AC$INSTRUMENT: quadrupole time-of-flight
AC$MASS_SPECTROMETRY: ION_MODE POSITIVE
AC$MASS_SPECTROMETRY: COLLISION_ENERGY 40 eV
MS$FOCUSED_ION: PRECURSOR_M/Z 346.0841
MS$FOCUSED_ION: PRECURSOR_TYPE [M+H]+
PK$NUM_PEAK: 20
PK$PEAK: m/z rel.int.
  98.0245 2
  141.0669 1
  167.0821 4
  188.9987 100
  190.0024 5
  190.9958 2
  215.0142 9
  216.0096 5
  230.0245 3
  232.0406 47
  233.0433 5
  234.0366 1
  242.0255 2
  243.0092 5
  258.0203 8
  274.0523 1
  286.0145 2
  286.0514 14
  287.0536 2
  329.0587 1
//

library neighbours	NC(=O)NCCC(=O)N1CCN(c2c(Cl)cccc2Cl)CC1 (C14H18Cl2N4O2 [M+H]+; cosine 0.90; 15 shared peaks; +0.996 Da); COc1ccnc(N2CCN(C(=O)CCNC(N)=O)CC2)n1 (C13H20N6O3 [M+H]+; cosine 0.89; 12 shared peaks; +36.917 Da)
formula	C13H17Cl2N5O2
precursor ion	C13H18Cl2N5O2+
fragments	286.0514 C12H14Cl2N3O+, 232.0406 C9H12Cl2N3+, 188.9987 C7H7Cl2N2+
smiles	NC(=O)NCCC(=O)N1CCN(c2ncc(Cl)cc2Cl)CC1
